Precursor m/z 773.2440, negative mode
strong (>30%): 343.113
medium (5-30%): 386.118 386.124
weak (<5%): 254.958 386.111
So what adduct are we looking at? [2M-H]-
Top-ranked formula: C19H21N3O4S
MS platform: Bruker timsTOF Pro 2
Energy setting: 60 eV
Collision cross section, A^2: 248.1
